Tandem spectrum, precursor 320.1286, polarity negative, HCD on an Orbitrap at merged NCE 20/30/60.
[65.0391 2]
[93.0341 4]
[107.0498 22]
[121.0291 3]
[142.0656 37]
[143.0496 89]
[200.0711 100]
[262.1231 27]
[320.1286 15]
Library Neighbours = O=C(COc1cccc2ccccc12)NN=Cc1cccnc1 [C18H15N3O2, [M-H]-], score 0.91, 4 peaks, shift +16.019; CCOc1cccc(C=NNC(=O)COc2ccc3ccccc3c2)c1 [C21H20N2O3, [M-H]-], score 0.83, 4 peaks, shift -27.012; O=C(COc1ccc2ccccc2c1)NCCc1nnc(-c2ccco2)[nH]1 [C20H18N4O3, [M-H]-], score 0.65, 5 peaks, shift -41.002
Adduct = [M-H]-
Formula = C20H19NO3
Smiles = O=C(COc1ccc2ccccc2c1)NCCc1cccc(O)c1
